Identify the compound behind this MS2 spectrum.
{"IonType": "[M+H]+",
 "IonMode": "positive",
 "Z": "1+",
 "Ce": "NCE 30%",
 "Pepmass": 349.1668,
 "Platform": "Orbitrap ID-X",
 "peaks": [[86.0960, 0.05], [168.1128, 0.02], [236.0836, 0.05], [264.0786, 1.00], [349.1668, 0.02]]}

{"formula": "C19H25ClN2O2", "smiles": "O=C(Cc1c(Cl)cccc1C(=O)N1CCCCC1)N1CCCCC1"}
